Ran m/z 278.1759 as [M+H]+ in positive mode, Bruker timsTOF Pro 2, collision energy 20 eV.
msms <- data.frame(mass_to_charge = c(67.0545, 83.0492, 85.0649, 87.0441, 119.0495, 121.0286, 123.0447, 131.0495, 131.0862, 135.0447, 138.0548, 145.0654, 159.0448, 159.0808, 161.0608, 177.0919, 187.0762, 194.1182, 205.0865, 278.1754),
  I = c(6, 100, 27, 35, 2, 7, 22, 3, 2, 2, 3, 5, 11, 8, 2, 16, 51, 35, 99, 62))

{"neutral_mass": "277.1678", "fragments": "205.0865 C12H13O3+, 194.1182 C11H16NO2+, 187.0762 C12H11O2+, 87.0441 C4H7O2+, 83.0492 C5H7O+", "formula": "C16H23NO3", "rdbe": "6", "smiles": "CCC(C)NC(=O)c1ccccc1OCC1CCCO1"}
